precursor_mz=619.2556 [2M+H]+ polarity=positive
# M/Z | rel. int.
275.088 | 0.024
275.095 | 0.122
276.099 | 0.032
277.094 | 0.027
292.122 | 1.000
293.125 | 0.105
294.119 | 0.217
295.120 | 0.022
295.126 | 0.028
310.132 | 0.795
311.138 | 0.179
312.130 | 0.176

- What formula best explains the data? C15H20ClN3O2
- Peak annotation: 310.132 C15H21ClN3O2+, 292.122 C15H19ClN3O+, 275.095 C15H16ClN2O+
- Give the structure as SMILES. CCNc1ccc(Cl)cc1NC(=O)C1CCCCC(=O)N1
- What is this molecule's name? N-[5-chloro-2-(ethylamino)phenyl]-7-oxoazepane-2-carboxamide
- Which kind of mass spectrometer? Bruker timsTOF Pro 2
- Energy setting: 20/40/60 eV combined
- CCS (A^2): 237.1
